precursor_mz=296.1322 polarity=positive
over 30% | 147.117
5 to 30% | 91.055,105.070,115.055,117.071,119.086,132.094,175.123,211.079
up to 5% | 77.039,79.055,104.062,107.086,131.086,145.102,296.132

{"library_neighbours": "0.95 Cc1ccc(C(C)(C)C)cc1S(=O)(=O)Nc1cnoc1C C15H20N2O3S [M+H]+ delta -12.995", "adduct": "[M+H-H2O]+", "formula": "C15H23NO4S", "smiles": "Cc1ccc(C(C)(C)C)cc1S(=O)(=O)NCCCC(=O)O", "instrument": "Bruker timsTOF Pro 2", "collision_energy": "20/40/60 eV combined", "ccs": "173.3"}
